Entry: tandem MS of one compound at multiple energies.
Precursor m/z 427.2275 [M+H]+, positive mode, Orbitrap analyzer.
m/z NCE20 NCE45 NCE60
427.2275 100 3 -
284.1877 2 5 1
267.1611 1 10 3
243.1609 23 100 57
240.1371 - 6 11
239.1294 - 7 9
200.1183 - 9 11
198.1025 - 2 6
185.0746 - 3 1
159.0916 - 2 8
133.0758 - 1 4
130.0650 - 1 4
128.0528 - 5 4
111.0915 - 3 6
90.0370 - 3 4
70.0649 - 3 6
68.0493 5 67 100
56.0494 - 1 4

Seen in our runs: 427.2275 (C22H31N6OS+) tops the low-energy scan, 68.0493 (C4H6N+) tops the high-energy scan.
FRAGMENTS	243.1609 C14H19N4+; 200.1183 C12H14N3+; 68.0493 C4H6N+
FORMULA	C22H30N6OS
CLASS	Organic acids and derivatives > Carboxylic acids and derivatives > Amino acids, peptides, and analogues
SMILES	Cc1cc(N2CCN(C3CNC(C(=O)N4CCSC4)C3)CC2)n(-c2ccccc2)n1
NAME	Teneligliptin
